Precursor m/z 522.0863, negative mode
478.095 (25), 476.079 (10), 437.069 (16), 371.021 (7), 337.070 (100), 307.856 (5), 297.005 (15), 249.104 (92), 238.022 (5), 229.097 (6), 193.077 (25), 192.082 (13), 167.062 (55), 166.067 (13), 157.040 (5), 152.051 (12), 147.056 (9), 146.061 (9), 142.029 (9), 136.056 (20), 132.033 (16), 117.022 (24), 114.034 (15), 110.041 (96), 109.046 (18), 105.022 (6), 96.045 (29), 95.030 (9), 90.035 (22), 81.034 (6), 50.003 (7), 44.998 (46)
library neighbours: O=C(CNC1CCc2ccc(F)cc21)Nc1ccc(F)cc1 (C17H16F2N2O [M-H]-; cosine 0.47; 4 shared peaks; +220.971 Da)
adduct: [M+HCOO]-
formula: C21H15F4N5O2S
fragments: 478.095 C21H16F4N5O2S-; 110.041 C6H5FN-; 96.045 C5H6NO-
class: Azolidines / Imidazolidines
smiles: CNC(=O)c1ccc(N2C(=S)N(c3cnc(C#N)c(C(F)(F)F)c3)C(=O)C23CCC3)cc1F
name: apalutamide
instrument: Orbitrap ID-X, MSn scans merged into one pseudo-MS2
collision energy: stepped or merged NCE 15/20/40/60
